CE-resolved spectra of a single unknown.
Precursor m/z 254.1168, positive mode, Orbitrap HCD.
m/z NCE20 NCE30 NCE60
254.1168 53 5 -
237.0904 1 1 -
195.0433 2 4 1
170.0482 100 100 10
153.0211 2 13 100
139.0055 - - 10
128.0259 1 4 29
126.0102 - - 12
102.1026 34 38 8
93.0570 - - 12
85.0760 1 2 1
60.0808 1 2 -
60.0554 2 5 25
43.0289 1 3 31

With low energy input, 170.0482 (C7H9ClN3+) is the prominent product ion; with high energy input, 153.0211 (C7H6ClN2+) is.
1. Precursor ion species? [M+H]+
2. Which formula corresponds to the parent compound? C11H16ClN5
3. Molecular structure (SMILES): CC(C)N=C(N)N=C(N)Nc1ccc(Cl)cc1
4. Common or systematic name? chlorguanide
